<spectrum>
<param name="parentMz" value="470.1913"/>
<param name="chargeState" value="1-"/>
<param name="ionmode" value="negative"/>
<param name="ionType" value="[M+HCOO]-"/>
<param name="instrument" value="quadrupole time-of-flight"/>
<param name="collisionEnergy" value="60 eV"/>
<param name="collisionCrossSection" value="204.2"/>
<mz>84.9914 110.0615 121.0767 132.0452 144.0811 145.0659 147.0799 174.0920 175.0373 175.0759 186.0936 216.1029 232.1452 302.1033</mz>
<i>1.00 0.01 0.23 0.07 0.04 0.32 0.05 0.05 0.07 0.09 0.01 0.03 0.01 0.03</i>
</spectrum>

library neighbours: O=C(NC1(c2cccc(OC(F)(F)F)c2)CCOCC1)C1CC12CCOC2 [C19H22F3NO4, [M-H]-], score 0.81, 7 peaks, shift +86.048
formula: C21H26F3N3O3
fragments: 145.0659 C10H9O-, 121.0767 C7H9N2-, 84.9914 CF3O-
smiles: Cc1n[nH]c(C)c1C(C)CC(=O)NC1(c2cccc(OC(F)(F)F)c2)CCOCC1
name: 3-(3,5-dimethyl-1H-pyrazol-4-yl)-N-{4-[3-(trifluoromethoxy)phenyl]oxan-4-yl}butanamide
